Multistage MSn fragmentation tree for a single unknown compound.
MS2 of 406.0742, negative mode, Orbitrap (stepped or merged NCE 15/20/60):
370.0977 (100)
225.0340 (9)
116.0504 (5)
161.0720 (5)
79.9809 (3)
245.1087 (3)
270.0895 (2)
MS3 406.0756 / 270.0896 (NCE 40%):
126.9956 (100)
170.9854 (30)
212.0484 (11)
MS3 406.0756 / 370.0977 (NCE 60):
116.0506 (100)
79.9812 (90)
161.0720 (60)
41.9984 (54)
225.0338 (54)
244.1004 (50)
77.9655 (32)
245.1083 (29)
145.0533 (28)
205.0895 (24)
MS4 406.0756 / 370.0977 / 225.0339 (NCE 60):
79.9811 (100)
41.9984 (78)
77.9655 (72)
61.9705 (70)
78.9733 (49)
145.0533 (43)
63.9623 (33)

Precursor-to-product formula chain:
C17H17ClN5O3S-, minus ClH gives C17H16N5O3S-, minus C8H7N3 gives C9H9N2O3S-
1. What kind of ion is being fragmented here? [M+Cl]-
2. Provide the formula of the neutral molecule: C17H17N5O3S
3. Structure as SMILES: Cc1cc(S(N)(=O)=O)cc(NC(=O)c2cccc(-n3ccnn3)c2)c1C
